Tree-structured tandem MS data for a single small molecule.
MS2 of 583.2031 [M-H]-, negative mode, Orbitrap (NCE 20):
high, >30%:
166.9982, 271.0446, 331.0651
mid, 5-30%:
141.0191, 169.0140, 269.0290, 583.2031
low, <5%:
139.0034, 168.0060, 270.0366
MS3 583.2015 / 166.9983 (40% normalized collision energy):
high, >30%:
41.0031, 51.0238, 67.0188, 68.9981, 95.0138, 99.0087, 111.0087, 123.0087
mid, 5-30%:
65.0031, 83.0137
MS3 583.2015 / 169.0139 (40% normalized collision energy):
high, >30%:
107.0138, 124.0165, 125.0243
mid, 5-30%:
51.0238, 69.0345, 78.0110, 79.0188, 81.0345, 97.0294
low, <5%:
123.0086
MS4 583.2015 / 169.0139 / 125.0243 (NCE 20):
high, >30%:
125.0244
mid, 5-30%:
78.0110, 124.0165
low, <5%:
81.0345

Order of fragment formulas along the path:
C27H35O14-, minus C20H32O9 gives C7H3O5-
C27H35O14-, minus C20H30O9 gives C7H5O5-, minus CO2 gives C6H5O3-
Question: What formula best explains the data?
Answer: C27H36O14
Question: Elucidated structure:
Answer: CC(C)(O)C=C1C(=O)C(C)(C)C(=O)C(C)(C)C1(O)OC1OC(COC(=O)c2cc(O)c(O)c(O)c2)C(O)C(O)C1O
